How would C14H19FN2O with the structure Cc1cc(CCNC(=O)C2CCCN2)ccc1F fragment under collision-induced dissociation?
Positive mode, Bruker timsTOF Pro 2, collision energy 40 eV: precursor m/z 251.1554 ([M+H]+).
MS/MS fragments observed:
mass/charge | RA | annotation
68.050 | 4 | C4H6N+
70.065 | 100 | C4H8N+
91.055 | 3 | C7H7+
115.055 | 19 | 
117.071 | 13 | 
135.062 | 5 | C9H8F+
137.077 | 59 | C9H10F+
CCS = 160.8
